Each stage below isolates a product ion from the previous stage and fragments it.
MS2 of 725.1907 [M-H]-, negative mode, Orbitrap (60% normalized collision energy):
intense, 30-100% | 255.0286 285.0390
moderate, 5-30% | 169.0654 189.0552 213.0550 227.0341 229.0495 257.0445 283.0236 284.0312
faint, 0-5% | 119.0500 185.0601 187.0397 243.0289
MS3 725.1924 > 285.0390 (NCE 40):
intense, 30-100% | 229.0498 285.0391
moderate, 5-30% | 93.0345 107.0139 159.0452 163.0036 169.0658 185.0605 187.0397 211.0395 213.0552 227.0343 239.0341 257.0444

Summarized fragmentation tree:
C32H37O19- -(C17H28O13)-> C15H9O6-
1. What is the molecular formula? C32H38O19
2. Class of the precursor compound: Flavonoid glycosides
3. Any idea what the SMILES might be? CC1OC(Oc2cc(O)c3c(=O)c(OC4OC(CO)C(OC5OC(CO)C(O)C(O)C5O)C4O)c(-c4ccc(O)cc4)oc3c2)C(O)C(O)C1O
